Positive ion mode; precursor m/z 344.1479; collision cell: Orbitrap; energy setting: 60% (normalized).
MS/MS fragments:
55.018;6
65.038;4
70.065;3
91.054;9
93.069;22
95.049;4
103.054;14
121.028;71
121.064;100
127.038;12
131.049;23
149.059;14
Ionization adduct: [M+H]+
Elemental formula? C19H21NO5
Candidate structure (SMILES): CCOc1ccccc1C(=O)N1CCC(Oc2cc(C)oc(=O)c2)C1
